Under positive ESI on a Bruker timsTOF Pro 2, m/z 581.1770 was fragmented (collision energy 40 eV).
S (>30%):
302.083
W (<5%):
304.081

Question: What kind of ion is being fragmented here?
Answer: [2M+Na]+
Question: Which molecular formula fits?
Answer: C14H17NO3S
